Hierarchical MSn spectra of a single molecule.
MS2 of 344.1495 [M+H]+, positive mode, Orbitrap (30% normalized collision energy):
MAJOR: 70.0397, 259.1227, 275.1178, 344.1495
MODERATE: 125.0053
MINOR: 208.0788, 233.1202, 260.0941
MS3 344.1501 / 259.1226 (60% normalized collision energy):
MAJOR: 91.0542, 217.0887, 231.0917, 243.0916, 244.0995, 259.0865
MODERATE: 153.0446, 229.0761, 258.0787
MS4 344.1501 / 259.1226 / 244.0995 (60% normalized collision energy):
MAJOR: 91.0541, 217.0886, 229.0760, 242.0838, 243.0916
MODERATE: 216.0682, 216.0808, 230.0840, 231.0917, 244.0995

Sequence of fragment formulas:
C20H18N5O+, minus C2H3N3O gives C18H15N2+, minus CH3 gives C17H12N2+
Composition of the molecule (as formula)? C20H17N5O
Enter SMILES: CCc1ccc(-c2cc(C(=O)Nn3cnnc3)c3ccccc3n2)cc1
